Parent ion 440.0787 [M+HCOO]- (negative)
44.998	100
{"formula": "C18H19Cl2N3O3", "smiles": "CCc1nnc(C2CC(O)CN2C(=O)C2CC2c2ccc(Cl)cc2Cl)o1", "instrument": "Orbitrap ID-X", "collision_energy": "NCE 15%"}
